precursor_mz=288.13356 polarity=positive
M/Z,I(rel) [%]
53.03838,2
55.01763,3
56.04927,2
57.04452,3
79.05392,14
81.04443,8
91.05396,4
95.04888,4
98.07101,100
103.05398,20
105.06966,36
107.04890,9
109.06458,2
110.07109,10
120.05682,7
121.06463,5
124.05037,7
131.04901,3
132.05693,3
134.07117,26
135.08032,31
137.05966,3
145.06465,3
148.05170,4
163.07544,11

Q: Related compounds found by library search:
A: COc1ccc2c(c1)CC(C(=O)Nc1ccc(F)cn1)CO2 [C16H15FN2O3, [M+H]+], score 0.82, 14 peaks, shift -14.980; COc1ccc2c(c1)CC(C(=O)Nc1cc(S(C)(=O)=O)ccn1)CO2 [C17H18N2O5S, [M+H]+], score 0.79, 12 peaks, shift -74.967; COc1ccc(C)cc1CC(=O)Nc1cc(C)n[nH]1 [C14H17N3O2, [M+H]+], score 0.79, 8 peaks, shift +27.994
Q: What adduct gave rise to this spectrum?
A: [M+H]+
Q: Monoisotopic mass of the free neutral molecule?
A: 287.1270
Q: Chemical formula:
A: C15H17N3O3
Q: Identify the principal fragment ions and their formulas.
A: 163.07544 C10H11O2+; 135.08032 C9H11O+; 134.07117 C7H8N3+; 110.07109 C5H8N3+; 105.06966 C8H9+; 103.05398 C8H7+; 98.07101 C4H8N3+; 79.05392 C6H7+
Q: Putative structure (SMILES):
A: COc1ccc2c(c1)CC(C(=O)Nc1cc(C)[nH]n1)CO2
Q: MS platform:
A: Orbitrap ID-X
Q: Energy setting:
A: 60% (normalized)
